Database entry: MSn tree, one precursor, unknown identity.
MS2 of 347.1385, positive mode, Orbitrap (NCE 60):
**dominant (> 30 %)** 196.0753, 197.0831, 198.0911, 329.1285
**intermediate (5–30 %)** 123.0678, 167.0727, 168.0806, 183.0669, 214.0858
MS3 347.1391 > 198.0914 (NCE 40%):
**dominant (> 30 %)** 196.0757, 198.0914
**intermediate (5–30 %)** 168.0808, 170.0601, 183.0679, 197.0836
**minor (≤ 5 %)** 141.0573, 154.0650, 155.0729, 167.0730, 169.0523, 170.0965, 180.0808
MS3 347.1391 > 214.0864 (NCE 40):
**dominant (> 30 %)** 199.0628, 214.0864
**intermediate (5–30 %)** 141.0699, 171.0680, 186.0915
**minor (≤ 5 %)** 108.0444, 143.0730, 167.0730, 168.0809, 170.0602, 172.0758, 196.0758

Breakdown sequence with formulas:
C21H19N2O3+ -(C8H7NO2)-> C13H12NO+
adduct	[M+H]+
formula	C21H18N2O3
smiles	Cc1cccc(O)c1NC(=O)c1cncc(-c2ccc3c(c2)CCO3)c1
